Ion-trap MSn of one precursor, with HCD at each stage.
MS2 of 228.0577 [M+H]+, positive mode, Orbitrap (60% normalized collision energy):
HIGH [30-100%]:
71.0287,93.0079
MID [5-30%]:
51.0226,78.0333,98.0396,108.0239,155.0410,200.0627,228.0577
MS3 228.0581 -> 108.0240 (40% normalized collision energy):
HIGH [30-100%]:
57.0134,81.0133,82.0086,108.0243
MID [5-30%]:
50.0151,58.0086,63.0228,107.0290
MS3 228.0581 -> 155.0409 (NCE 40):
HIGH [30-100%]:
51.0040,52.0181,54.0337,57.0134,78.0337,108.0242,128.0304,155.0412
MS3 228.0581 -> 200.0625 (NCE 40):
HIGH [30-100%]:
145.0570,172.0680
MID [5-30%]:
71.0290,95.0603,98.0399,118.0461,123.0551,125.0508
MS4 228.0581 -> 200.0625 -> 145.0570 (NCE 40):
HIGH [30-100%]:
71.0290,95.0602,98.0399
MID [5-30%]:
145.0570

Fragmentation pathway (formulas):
C9H8F2N3O2+ -(CO)-> C8H8F2N3O+ -(C2HNO)-> C6H7F2N2+
FORMULA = C9H7F2N3O2
SMILES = Cc1cc(C(F)F)n2ncc(C(=O)O)c2n1
